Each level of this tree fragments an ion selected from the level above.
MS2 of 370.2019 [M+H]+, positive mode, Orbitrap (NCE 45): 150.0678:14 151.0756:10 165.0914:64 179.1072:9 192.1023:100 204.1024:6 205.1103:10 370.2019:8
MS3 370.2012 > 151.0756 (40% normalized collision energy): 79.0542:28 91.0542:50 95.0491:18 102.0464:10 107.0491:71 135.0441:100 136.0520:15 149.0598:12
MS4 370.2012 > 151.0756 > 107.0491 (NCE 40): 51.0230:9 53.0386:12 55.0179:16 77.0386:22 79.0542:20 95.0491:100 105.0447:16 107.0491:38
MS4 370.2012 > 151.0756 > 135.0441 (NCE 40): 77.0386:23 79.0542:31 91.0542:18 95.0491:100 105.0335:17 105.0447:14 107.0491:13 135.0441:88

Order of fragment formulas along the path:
C22H28NO4+ -(C13H17NO2)-> C9H11O2+ -(C2H4O)-> C7H7O+
C22H28NO4+ -(C13H17NO2)-> C9H11O2+ -(CH4)-> C8H7O2+
1. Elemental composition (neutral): C22H27NO4
2. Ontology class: Protoberberine alkaloids and derivatives
3. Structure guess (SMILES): COc1cc2c(cc1OC)C1C(C)c3ccc(OC)c(OC)c3CN1CC2
4. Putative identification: Corydaline
5. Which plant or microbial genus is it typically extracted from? Corydalis
